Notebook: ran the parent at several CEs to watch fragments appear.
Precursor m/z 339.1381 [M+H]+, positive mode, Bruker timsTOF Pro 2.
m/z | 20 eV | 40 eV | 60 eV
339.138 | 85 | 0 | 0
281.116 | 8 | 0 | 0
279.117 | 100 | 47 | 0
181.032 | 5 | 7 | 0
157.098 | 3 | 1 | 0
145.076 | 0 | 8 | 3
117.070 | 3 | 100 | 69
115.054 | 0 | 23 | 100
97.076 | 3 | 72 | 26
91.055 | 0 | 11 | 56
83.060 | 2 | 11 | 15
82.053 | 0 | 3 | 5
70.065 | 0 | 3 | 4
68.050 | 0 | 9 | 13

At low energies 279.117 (C14H19N2O2S+) dominates the spectrum; 115.054 (C9H7+) does so at high energies.
1. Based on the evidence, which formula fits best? C16H22N2O4S
2. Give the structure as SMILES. COCC(=O)N1CCN(S(=O)(=O)c2ccc3c(c2)CCC3)CC1
